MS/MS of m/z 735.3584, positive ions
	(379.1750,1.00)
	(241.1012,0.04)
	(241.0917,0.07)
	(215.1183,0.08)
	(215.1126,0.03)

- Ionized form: [2M+Na]+
- Formula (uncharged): C19H24N4O3
- Suggested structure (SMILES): COc1ncccc1CNC(=O)NCC(=O)Nc1c(C)cc(C)cc1C
- MS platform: Bruker timsTOF Pro 2
- CE: 60 eV
- CCS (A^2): 264.0
